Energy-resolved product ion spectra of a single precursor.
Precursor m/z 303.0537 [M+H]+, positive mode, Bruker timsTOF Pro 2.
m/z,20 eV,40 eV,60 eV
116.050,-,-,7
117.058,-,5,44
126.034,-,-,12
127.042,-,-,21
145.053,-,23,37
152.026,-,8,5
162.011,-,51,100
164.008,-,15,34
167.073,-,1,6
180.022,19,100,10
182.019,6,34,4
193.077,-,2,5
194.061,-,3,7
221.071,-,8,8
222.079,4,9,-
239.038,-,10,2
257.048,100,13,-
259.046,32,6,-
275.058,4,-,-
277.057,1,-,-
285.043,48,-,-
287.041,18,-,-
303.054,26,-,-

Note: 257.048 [C14H10ClN2O+] is the top peak at low CE, replaced by 162.011 [C9H5ClN+] once the energy is high.
Question: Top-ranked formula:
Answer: C15H11ClN2O3
Question: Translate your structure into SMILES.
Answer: O=C(O)c1ccc(C(=O)N2CCc3ccc(Cl)cc32)cn1
